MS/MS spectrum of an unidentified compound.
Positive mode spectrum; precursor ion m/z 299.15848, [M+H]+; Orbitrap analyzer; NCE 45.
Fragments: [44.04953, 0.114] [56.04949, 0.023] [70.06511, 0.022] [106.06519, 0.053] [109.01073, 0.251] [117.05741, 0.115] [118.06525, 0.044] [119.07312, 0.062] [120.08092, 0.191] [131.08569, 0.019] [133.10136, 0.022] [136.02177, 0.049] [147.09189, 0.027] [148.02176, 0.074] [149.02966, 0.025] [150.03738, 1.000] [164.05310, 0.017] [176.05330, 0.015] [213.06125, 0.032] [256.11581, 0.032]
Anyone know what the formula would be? C18H22N2S. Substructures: secondary amine; aniline nitrogen; benzene ring; piperazine. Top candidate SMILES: Cc1ccc(Sc2ccccc2N2CCNCC2)c(C)c1. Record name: Vortioxetine.
